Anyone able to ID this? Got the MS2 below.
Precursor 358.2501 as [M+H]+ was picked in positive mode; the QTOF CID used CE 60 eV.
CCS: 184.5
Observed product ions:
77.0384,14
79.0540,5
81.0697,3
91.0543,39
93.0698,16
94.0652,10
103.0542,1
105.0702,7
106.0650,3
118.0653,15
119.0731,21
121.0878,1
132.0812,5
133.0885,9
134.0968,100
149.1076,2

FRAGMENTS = 134.0968 C9H12N+, 119.0731 C8H9N+, 91.0543 C7H7+
FORMULA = C21H31N3O2
SMILES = CN(C)c1cccc(CN(C)C(=O)C2CCC(NC(=O)C3CC3)CC2)c1
NAME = 4-cyclopropaneamido-N-{[3-(dimethylamino)phenyl]methyl}-N-methylcyclohexane-1-carboxamide
